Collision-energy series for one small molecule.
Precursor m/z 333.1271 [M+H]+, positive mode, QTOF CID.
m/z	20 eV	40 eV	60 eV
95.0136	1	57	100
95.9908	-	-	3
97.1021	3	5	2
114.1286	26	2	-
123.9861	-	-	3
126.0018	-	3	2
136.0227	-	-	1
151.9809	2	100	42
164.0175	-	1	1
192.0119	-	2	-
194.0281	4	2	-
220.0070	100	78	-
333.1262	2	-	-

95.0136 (C5H3O2+) becomes the base peak at high energy, while 220.0070 (C10H6NO3S+) holds that role at low energy.
Fragments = 220.0070 C10H6NO3S+; 151.9809 C6H2NO2S+; 114.1286 C7H16N+; 95.0136 C5H3O2+
Formula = C17H20N2O3S
Smiles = CC1CCC(NC(=O)c2sccc2NC(=O)c2ccoc2)CC1
